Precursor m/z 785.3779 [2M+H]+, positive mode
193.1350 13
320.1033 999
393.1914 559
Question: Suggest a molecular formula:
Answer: C22H24N4O3
Question: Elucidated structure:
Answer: CCN(CC)C(=O)c1ccc(NC(=O)Cc2nn(C)c(=O)c3ccccc23)cc1
Question: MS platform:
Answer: Bruker timsTOF Pro 2
Question: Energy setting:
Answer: 40 eV
Question: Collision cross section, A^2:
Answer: 271.2
